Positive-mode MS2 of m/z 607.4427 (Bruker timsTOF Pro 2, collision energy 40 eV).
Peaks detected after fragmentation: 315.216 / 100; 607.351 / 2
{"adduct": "[2M+Na]+", "formula": "C16H28N4O", "fragments": "315.216 C16H28N4NaO+"}
